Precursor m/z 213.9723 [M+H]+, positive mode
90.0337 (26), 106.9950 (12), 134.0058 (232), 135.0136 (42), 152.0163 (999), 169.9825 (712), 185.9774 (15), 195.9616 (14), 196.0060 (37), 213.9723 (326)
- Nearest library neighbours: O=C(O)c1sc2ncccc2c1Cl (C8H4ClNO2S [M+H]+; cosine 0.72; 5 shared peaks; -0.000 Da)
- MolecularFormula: C8H4ClNO2S
- Which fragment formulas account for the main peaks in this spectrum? 169.9825 C7H5ClNS+; 135.0136 C7H5NS+; 134.0058 C7H4NS+
- Inferred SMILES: O=C(O)c1cc2c(Cl)cncc2s1
- Instrument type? Orbitrap ID-X
- Energy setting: 45% (normalized)
